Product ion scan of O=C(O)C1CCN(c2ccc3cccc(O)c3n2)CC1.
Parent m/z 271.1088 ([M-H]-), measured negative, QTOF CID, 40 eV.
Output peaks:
(227.1189,100)(C14H15N2O-) (144.0453,63)(C9H6NO-) (158.0586,26) (170.0597,22)(C11H8NO-) (198.0920,15)(C13H12NO-) (184.0764,13)(C12H10NO-) (159.0560,9)(C9H7N2O-) (196.0746,8)(C13H10NO-)
Collision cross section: 170.6
